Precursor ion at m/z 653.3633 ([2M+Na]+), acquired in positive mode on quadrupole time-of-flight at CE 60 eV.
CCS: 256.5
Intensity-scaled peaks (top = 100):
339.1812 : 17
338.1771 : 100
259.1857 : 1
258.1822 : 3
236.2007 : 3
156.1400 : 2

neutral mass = 315.1868
formula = C16H29NO3S
smiles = C1C(NC(=O)CCC2CCCCC2)CCCC1S(C)(=O)=O
